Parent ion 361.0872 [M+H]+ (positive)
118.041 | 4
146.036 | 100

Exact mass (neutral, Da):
360.0789
Formulas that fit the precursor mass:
C17H14ClFN4O2 (+2.8 ppm), C22H16O3S (-5.8 ppm), C11H21FN2O6S2 (-7.2 ppm); 133 CHNOPSFCl formulas within 10 ppm
What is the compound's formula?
C17H14ClFN4O2
Structure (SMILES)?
c1ccnc2c(C(=O)N3CCOC(c4ccc(F)cc4Cl)C3)cnn12
What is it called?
2-(2-chloro-4-fluorophenyl)-4-{pyrazolo[1,5-a]pyrimidine-3-carbonyl}morpholine
Instrument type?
Bruker timsTOF Pro 2
Collision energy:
40 eV
Collision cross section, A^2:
178.2
